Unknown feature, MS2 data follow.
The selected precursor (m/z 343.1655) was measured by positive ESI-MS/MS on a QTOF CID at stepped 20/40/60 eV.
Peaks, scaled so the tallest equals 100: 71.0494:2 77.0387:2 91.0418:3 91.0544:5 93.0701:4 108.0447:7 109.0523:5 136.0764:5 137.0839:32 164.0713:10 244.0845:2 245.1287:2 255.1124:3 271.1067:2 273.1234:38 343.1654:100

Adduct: [M+H]+
Formula: C19H22N2O4
Rdbe: 10
Groups: amide; benzene ring; pyridine
Smiles: CCCc1cc(C(=O)Nc2ccc(OC3CCOC3)cc2)cc(=O)[nH]1
